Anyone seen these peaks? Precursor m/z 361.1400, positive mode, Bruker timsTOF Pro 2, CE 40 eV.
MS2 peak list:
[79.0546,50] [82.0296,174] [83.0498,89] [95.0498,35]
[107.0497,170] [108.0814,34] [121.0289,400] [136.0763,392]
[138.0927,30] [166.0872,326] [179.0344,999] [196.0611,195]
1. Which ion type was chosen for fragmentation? [M+H]+
2. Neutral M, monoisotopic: 360.1321
3. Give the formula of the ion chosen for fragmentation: C18H21N2O6+
4. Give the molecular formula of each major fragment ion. 196.0611 C9H10NO4+; 179.0344 C9H7O4+; 166.0872 C9H12NO2+; 136.0763 C8H10NO+; 121.0289 C7H5O2+; 107.0497 C7H7O+; 83.0498 C5H7O+; 82.0296 C4H4NO+
5. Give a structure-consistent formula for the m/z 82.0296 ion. C4H4NO+
6. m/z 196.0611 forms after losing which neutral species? C9H11NO2
7. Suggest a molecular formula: C18H20N2O6
8. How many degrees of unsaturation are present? 10
9. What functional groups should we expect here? carboxylic acid; amide; benzene ring
10. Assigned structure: Cc1cc(C2(NC(=O)c3ccc(OCC(=O)O)cc3)CCOCC2)on1
